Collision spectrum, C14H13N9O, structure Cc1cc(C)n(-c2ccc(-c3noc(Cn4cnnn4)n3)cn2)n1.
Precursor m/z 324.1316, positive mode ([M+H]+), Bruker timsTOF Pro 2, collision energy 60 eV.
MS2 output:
above 30% of base peak: 103.030,155.062,156.069,158.072,199.098
5-30%: 104.038,119.025,131.062,143.061,157.042,167.050,168.053,170.073,172.064,182.071
Collision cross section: 183.8
